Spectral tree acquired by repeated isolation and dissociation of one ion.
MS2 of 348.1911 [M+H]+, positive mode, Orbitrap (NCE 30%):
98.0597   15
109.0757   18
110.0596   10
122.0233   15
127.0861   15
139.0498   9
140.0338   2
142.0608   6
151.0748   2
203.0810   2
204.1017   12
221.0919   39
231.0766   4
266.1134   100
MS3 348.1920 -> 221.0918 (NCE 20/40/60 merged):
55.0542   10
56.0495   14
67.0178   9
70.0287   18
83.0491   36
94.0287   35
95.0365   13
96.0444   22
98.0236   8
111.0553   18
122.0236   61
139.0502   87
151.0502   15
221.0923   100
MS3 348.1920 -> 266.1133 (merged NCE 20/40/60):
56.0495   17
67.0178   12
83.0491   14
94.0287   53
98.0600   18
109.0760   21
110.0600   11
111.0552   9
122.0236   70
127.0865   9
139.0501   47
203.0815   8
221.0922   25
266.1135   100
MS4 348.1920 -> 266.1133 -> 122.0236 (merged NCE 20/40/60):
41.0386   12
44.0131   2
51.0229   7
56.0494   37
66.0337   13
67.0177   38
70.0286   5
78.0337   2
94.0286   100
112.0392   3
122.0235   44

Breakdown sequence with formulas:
C18H26N3O4+ -(C7H13NO)-> C11H13N2O3+
C18H26N3O4+ -(C6H10)-> C12H16N3O4+ -(C6H12N2O2)-> C6H4NO2+
Predicted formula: C18H25N3O4
Connectivity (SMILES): C1CC(O)(C(N)=O)CCN1C(=O)c1ccnc(OC2CCCCC2)c1
